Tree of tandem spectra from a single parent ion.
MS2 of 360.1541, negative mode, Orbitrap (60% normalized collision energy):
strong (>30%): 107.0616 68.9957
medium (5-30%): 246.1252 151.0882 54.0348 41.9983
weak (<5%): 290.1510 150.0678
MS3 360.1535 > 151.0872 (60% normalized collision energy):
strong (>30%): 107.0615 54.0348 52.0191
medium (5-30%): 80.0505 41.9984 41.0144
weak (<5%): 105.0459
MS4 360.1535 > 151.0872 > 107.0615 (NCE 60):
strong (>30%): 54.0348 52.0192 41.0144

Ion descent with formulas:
C16H21F3N3O3- -(C8H10F3NO2)-> C8H11N2O- -(C2H4O)-> C6H7N2-
adduct: [M-H]-
formula: C16H22F3N3O3
smiles: C1(C)Cc2c(C(=O)NC3CCC(O)(C(F)(F)F)CC3)n[nH]c2C(C)O1
